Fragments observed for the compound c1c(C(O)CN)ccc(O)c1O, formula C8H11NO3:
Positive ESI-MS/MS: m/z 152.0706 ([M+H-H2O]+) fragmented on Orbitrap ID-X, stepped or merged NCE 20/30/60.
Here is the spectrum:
High [30-100%] | 95.0487 107.0487 135.0438 152.0704
Mid [5-30%] | 51.0227 53.0383 77.0382 79.0538 81.0331 89.0381 106.0648 109.0280 134.0597
Low [0-5%] | 55.0176 123.0437
